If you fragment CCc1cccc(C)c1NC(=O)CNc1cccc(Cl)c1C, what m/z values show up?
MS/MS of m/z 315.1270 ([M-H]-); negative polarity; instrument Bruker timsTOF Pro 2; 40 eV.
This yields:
ions = [(134.098,100),(140.027,13),(144.047,4),(144.082,8),(160.077,3),(180.023,3),(315.127,2)]
